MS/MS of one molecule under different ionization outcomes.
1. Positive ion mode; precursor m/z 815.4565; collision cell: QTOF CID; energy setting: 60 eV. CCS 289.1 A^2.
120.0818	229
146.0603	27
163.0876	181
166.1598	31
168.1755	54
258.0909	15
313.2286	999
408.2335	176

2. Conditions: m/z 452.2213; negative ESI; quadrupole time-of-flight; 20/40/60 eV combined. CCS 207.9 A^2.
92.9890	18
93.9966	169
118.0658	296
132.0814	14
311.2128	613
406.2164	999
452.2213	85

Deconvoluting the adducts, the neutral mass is 407.2246 from 815.4565 as [2M+H]+; 407.2231 from 452.2213 as [M+HCOO]-.
1. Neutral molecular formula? C21H33N3O3S
2. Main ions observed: from the [M+HCOO]- precursor, 406.2164 C21H32N3O3S-; 311.2128 C20H27N2O-; 118.0658 C8H8N-; 93.9966 CH4NO2S-
3. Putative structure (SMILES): CNS(=O)(=O)Cc1ccc(CNC(=O)NC2CCC3(CCCCC3)CC2)cc1
4. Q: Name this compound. 3-({4-[(methylsulfamoyl)methyl]phenyl}methyl)-1-{spiro[5.5]undecan-3-yl}urea
